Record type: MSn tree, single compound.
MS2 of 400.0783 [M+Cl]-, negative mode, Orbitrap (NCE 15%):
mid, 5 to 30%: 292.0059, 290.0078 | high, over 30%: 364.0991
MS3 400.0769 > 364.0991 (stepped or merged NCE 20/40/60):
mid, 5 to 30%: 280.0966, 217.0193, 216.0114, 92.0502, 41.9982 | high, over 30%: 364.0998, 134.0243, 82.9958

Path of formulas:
C21H19ClNO3S- -(ClH)-> C21H18NO3S-
Provide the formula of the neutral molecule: C21H19NO3S. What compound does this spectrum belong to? N-[3-[2-(3,4-dimethylphenyl)-2-oxoethoxy]phenyl]thiophene-2-carboxamide. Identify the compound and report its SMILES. N(C(=O)c1cccs1)c1cccc(OCC(=O)c2ccc(C)c(C)c2)c1.
